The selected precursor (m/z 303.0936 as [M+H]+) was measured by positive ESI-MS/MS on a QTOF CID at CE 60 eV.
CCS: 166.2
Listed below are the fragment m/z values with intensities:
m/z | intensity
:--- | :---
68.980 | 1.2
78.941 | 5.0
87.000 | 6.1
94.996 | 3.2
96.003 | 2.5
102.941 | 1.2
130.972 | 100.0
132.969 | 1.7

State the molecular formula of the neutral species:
C13H19ClN2O2S
Deduced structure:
CCC(NCc1sccc1Cl)C(=O)N1CCOCC1
